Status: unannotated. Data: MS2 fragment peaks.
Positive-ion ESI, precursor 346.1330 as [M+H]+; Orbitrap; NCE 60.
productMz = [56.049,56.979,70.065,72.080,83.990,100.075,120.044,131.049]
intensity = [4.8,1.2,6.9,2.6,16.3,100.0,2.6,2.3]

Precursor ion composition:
C16H20N5O2S+
What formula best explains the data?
C16H19N5O2S
rdbe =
10
Name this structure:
6-(2-ethoxyphenyl)-3-(morpholin-4-ylmethyl)[1,2,4]triazolo[3,4-b][1,3,4]thiadiazole
Compound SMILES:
CCOc1ccccc1-c1nn2c(CN3CCOCC3)nnc2s1
